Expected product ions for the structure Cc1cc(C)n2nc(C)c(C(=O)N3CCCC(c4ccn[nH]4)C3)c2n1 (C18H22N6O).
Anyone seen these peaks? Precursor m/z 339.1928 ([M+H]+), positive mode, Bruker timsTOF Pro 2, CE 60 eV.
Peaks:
188.0825, 100.0 [C10H10N3O+]
133.0766, 34.3 [C8H9N2+]
160.0875, 21.6 [C9H10N3+]
107.0608, 17.7 [C6H7N2+]
134.0747, 9.0
93.0453, 4.2 [C5H5N2+]
92.0498, 3.6 [C6H6N+]
119.0607, 3.1 [C7H7N2+]
173.0592, 2.9
Ion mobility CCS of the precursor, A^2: 180.8
